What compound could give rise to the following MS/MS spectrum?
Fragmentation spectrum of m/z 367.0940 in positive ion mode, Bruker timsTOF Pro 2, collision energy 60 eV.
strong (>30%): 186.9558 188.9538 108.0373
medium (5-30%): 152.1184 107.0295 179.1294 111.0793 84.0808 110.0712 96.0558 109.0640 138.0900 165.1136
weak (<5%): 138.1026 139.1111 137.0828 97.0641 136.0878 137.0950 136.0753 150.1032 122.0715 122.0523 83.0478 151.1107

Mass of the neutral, [M+H]+ basis: 367.0940 - 1.0073 = 366.0867 Da
Allowing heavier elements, C16H20BrFN4 fits at +3.2 ppm (RDBE 8).
Main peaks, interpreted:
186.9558 C7H5BrF+, loss of C9H16N4
179.1294 C9H15N4+, loss of C7H6BrF
152.1184 C8H14N3+, loss of C8H7BrFN
108.0373 C7H5F+, loss of C9H16BrN4
107.0295 C7H4F+, loss of C9H17BrN4
Putative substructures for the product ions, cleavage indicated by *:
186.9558 *Cc1ccc(Br)c(F)c1
179.1294 *N1CCn2c(CC(C)C)nnc2C1
108.0373 *Cc1ccc(*)c(F)c1
107.0295 *Cc1ccc(*)c(F)c1
Correct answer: Brc1ccc(CN2CCn3c(CC(C)C)nnc3C2)cc1F with formula C16H20BrFN4
